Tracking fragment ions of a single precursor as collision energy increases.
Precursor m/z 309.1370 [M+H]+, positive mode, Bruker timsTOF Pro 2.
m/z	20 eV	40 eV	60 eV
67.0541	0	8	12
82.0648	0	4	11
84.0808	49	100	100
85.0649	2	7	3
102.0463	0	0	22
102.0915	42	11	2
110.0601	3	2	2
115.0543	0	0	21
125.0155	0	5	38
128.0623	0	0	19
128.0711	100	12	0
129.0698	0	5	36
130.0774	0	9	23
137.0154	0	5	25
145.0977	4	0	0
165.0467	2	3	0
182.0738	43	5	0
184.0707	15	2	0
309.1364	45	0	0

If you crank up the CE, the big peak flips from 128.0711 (C6H10NO2+) to 84.0808 (C5H10N+).
{"fragments": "182.0738 C10H13ClN+; 137.0154 C8H6Cl+; 130.0774 C10H10+; 129.0698 C10H9+; 128.0711 C6H10NO2+; 128.0623 C10H8+; 125.0155 C7H6Cl+; 115.0543 C9H7+", "formula": "C16H21ClN2O2", "smiles": "C1(O)CCCN(C(=O)NCC2(c3ccc(Cl)cc3)CC2)C1"}
